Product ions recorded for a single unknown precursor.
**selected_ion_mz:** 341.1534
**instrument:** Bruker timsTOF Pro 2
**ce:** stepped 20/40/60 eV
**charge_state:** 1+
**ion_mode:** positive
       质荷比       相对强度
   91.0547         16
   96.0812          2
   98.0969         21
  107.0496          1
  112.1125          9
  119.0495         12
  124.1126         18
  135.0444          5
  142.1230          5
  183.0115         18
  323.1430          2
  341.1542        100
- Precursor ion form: [M+H]+
- Identify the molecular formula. C16H24N2O4S
- Assigned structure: O=S(=O)(NCC(O)CN1CCCCC1)c1cccc2c1OCC2
- Name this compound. N-[(2S)-2-hydroxy-3-(piperidin-1-yl)propyl]-2,3-dihydro-1-benzofuran-7-sulfonamide
